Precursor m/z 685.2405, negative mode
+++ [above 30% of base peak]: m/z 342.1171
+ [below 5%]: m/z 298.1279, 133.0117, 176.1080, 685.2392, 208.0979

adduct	[2M-H]-
neutral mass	343.1242
formula	C19H21NO3S
fragments	342.1171 C19H20NO3S-, 298.1279 C18H20NOS-
smiles	CC(NC(=O)C12CCC(C(=O)O)(CC1)C2)c1cc2ccccc2s1
instrument	Bruker timsTOF Pro 2
collision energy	20/40/60 eV combined
ccs	274.6
